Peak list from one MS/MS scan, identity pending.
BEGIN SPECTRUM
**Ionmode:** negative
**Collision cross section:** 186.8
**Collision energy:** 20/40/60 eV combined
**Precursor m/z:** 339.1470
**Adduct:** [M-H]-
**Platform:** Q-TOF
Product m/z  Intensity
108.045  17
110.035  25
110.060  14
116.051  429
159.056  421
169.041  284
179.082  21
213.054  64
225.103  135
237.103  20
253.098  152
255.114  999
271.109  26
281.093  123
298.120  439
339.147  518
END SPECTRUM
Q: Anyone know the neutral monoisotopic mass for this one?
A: 340.1535
Q: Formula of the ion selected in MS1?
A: C18H19N4O3-
Q: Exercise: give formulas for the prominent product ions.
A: 298.120 C16H16N3O3-, 255.114 C15H15N2O2-, 169.041 C10H5N2O-, 159.056 C9H7N2O-, 116.051 C8H6N-
Q: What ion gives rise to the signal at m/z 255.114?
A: C15H15N2O2-
Q: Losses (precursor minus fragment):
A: C2H3N (acetonitrile) to 298.120
Q: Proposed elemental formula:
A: C18H20N4O3
Q: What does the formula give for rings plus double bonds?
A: 11
Q: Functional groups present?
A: amide; nitrile; benzene ring
Q: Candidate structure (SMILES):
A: Cc1noc(C(NC(=O)c2ccc(C#N)cc2C)C2CCOCC2)n1
Q: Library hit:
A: 4-cyano-2-methyl-N-[(3-methyl-1,2,4-oxadiazol-5-yl)(oxan-4-yl)methyl]benzamide
